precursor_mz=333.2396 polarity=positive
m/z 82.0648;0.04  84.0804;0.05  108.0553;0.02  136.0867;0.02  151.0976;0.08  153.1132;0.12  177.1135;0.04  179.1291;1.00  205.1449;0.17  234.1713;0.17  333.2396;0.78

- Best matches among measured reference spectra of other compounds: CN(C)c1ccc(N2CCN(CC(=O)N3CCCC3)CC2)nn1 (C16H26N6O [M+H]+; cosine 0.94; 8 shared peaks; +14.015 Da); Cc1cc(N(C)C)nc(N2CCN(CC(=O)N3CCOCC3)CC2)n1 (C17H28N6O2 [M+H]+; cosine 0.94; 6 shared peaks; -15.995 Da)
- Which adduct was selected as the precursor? [M+H]+
- Formulas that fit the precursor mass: C17H28N6O (-0.4 ppm), C19H31F3O (-1.1 ppm), C14H29FN6O2 (-3.8 ppm); 7 CHNOPSFCl formulas within 5 ppm
- Assigned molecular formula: C17H28N6O
- For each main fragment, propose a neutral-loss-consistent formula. 234.1713 C12H20N5+; 205.1449 C11H17N4+; 179.1291 C9H15N4+; 153.1132 C7H13N4+; 151.0976 C7H11N4+
- Structure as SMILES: CCNc1cc(C)nc(N2CCN(CC(=O)N3CCCC3)CC2)n1
- What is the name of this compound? 2-{4-[4-(ethylamino)-6-methylpyrimidin-2-yl]piperazin-1-yl}-1-(pyrrolidin-1-yl)ethan-1-one
- Instrument: Orbitrap ID-X
- Energy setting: merged NCE 20/30/45/60
